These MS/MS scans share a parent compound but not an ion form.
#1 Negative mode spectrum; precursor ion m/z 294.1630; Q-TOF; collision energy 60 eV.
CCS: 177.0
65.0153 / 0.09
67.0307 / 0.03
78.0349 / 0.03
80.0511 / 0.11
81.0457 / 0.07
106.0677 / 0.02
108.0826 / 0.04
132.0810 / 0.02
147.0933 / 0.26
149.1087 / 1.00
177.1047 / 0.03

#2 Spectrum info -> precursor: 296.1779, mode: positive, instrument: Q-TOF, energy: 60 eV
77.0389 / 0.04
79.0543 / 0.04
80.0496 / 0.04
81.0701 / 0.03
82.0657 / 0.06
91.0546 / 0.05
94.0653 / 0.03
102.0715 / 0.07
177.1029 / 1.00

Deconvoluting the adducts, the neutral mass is 295.1703 from 294.1630 as [M-H]-; 295.1706 from 296.1779 as [M+H]+.
formula	C15H22FN3O2
fragments	from the [M-H]- precursor, 149.1087 C9H13N2-; 147.0933 C9H11N2-; 81.0457 C4H5N2-; 80.0511 C5H6N-; 78.0349 C5H4N-
smiles	O=C(c1cc(C2CCCCC2)n[nH]1)N1CC(F)CC1CO
